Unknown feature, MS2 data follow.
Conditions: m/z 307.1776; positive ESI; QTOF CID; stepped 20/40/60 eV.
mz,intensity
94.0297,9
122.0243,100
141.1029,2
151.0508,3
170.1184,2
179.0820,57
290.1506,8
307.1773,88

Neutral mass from [M+H]+: 307.1776 - 1.0073 = 306.1703 Da.
17 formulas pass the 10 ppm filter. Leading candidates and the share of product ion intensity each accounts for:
C15H22N4O3 +3.7 ppm, 100%
C10H23ClN8O +6.5 ppm, 99%
C9H23N8O2P +7.1 ppm, 12%
Parsimony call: C15H22N4O3 (+3.7 ppm, RDBE 7) beats C10H23ClN8O, which covers the fragments equally but needs more heteroatom kinds.
Breaking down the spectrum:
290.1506 C15H20N3O3+, loss of ammonia (H3N)
179.0820 C9H11N2O2+, loss of C6H12N2O
151.0508 C7H7N2O2+, loss of C8H16N2O
122.0243 C6H4NO2+, loss of C9H19N3O
94.0297 C5H4NO+, loss of C10H19N3O2
Fragment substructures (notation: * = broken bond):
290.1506 *C(=O)C1CCN(CCCNC(=O)c2ccc(O)nc2)CC1
179.0820 *CCCNC(=O)c1ccc(O)nc1
151.0508 *CNC(=O)c1ccc(O)nc1
122.0243 *C(=O)c1ccc(O)nc1
Output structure NC(=O)C1CCN(CCCNC(=O)c2ccc(O)nc2)CC1, formula C15H22N4O3.
